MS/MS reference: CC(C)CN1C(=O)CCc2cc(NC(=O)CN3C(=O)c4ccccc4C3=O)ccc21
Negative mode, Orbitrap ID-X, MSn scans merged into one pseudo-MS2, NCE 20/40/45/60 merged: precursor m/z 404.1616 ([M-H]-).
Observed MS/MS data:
++ (5 to 30%): [102.0350 [C7H4N-] / 105.0346 [C7H5O-] / 243.1136 [C14H15N2O2-] / 404.1610 [C23H22N3O4-]]
+++ (over 30%): [41.9984 [CNO-] / 132.0455 [C8H6NO-] / 146.0247 [C8H4NO2-] / 160.0402 [C9H6NO2-]]
